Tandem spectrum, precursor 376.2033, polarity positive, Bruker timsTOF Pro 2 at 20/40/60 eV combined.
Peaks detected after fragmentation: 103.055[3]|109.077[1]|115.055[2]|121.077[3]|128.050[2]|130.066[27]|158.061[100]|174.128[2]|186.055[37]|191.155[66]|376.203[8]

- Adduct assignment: [M+H]+
- Elemental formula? C23H25N3O2
- Which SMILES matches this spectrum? O=C(Cc1cc2ccccc2[nH]c1=O)Nc1cccc(N2CCCCCC2)c1
- Can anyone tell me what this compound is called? N-[3-(azepan-1-yl)phenyl]-2-(2-oxo-1,2-dihydroquinolin-3-yl)acetamide
